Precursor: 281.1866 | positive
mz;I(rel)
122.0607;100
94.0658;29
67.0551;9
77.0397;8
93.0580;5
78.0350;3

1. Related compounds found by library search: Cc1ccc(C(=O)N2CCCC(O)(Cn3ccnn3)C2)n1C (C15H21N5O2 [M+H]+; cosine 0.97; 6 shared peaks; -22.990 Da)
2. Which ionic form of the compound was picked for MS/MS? [M+H]+
3. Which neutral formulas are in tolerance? C15H24N2O3 (+2.3 ppm), C13H29O4P (-3.6 ppm), C13H21FN6 (-6.6 ppm); 13 CHNOPSFCl formulas within 10 ppm
4. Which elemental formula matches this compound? C15H24N2O3
5. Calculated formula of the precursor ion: C15H25N2O3+
6. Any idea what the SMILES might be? Cc1ccc(C(=O)NC(CCO)C2CCOCC2)n1C
7. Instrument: Bruker timsTOF Pro 2
8. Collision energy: 60 eV
9. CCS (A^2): 167.8
